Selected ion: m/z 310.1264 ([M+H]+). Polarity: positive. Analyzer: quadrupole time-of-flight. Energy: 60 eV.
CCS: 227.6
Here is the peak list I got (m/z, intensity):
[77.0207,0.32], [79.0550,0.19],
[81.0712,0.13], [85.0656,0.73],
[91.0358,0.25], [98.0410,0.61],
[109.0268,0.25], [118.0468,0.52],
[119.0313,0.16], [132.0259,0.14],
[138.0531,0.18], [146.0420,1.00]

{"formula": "C13H18F3NO4", "smiles": "O=C(CC1CCCCO1)N1CCC(C(=O)O)(C(F)(F)F)C1"}
